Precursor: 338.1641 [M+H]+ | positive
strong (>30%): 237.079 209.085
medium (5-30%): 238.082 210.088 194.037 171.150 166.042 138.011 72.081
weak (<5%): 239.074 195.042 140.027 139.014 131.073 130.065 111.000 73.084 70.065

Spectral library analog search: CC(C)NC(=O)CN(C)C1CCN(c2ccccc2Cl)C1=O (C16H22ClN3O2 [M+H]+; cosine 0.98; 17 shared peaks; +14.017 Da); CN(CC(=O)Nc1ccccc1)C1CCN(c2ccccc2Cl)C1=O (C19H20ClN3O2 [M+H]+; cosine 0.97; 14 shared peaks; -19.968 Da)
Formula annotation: C17H24ClN3O2
Compute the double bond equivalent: 7
Elucidated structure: CCN(CC)C(=O)CN(C)C1CCN(c2ccccc2Cl)C1=O
MS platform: Bruker timsTOF Pro 2
Energy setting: 40 eV
Collision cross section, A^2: 178.7
